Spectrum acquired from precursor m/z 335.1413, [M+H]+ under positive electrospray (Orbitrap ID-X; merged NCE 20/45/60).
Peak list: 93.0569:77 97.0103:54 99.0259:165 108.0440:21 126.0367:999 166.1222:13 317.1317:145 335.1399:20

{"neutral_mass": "334.1351", "precursor_ion": "C17H23N2O3S+", "fragments": "317.1317 C17H21N2O2S+, 126.0367 C6H8NS+, 99.0259 C5H7S+, 97.0103 C5H5S+, 93.0569 C6H7N+", "neutral_losses": "H2O (water) to 317.1317", "formula": "C17H22N2O3S", "rdbe": "8", "groups": "alcohol, urea, benzene ring, thiophene", "smiles": "CCCCOc1ccc(NC(=O)NCC(O)c2cccs2)cc1"}
